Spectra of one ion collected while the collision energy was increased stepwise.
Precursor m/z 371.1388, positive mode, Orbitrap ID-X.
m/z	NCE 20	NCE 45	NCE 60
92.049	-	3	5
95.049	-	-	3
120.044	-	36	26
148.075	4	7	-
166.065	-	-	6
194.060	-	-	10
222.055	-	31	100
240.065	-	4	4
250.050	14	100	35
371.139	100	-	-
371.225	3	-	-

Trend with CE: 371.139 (C23H19N2O3+) dominant early, 222.055 (C14H8NO2+) dominant late.
What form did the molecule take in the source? [M+H-H2O]+
What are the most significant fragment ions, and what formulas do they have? 250.050 C15H8NO3+; 222.055 C14H8NO2+; 194.060 C13H8NO+; 120.044 C7H6NO+
Which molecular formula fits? C23H20N2O4
SMILES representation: CCN(C(=O)c1cccc(NC(=O)c2ccccc2C(=O)O)c1)c1ccccc1
Record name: 2-({3-[(ETHYLANILINO)CARBONYL]ANILINO}CARBONYL)-BENZOIC ACID
